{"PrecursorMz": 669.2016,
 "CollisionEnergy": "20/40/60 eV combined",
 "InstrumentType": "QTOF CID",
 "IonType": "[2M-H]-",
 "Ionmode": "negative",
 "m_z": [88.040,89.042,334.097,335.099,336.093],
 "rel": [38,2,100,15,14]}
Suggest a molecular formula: C16H18ClN3O3
Molecular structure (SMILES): Cc1nn(-c2ccc(Cl)cc2)c(C)c1CC(=O)NC(C)C(=O)O
